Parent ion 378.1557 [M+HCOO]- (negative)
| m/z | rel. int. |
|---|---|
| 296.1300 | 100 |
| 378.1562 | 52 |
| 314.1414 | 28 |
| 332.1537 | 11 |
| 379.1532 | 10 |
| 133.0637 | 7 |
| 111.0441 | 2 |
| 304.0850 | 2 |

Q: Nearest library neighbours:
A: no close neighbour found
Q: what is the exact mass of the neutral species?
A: 333.1576
Q: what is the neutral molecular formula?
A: C18H23NO5
Q: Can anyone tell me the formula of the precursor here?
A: C19H24NO7-
Q: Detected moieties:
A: amide, alcohol, benzene ring, morpholine
Q: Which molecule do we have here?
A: (1R,2S,3R)-5-(2-methyl-2-phenylmorpholine-4-carbonyl)cyclohex-4-ene-1,2,3-triol
Q: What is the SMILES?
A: CC1(c2ccccc2)CN(C(=O)C2=CC(O)C(O)C(O)C2)CCO1
Q: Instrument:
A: Bruker timsTOF Pro 2
Q: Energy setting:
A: 20 eV
Q: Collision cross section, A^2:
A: 185.6
